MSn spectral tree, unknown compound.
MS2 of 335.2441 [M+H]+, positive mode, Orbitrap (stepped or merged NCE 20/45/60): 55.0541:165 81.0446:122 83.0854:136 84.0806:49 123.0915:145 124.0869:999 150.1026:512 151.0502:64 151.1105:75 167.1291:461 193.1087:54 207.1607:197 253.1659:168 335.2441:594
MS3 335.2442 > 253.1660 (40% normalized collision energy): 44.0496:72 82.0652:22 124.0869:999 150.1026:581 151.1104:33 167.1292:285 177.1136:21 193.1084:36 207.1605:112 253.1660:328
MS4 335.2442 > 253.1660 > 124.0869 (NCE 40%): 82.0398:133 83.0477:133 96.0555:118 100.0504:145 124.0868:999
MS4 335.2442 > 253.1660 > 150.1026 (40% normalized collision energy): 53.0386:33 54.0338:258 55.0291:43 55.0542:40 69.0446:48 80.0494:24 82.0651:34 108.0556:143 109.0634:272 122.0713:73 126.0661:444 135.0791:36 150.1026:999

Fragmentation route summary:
C18H31N4O2+ -(C6H10)-> C12H21N4O2+ -(C6H11NO2)-> C6H10N3+
C18H31N4O2+ -(C6H10)-> C12H21N4O2+ -(C4H9NO2)-> C8H12N3+
What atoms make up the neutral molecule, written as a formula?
C18H30N4O2
Deduced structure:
CC(NC(=O)C(CC)OC1CCCCC1)c1nnc2n1CCCC2
